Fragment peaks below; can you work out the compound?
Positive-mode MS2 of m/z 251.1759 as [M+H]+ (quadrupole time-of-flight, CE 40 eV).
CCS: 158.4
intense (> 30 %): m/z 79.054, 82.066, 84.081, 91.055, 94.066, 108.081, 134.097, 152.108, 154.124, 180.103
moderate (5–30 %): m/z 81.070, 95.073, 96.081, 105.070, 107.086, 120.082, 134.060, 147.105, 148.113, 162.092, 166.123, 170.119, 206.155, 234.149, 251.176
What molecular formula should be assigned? C14H22N2O2. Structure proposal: CC#CCN1CCC(C2OCCC2C(N)=O)CC1.
